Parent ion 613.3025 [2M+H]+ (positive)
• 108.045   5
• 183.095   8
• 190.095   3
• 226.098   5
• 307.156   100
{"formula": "C18H18N4O", "fragments": "307.156 C18H19N4O+, 226.098 C13H12N3O+, 108.045 C6H6NO+", "groups": "amide, benzene ring, pyrazole", "name": "1-methyl-2-{1-phenyl-1H,4H,5H,6H,7H-pyrazolo[4,3-c]pyridine-5-carbonyl}-1H-pyrrole", "smiles": "Cn1cccc1C(=O)N1CCc2c(cnn2-c2ccccc2)C1", "instrument": "Bruker timsTOF Pro 2", "collision_energy": "20/40/60 eV combined", "ccs": "256.4"}
